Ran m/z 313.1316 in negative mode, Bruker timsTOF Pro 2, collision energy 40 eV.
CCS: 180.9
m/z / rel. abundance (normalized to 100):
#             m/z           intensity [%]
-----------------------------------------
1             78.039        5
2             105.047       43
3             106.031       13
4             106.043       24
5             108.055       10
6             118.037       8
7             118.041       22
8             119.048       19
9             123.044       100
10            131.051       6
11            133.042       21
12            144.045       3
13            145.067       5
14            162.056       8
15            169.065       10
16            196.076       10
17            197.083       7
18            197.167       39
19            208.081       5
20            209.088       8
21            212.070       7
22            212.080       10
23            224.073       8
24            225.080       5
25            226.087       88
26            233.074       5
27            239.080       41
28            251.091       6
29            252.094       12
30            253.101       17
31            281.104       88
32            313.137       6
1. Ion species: [M-H]-
2. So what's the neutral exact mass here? 314.1379
3. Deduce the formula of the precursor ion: C16H17N4O3-
4. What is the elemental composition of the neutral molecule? C16H18N4O3
5. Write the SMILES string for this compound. COC1CN(C(=O)c2ccc3c(c2)COC3)CC1c1c[nH]nn1
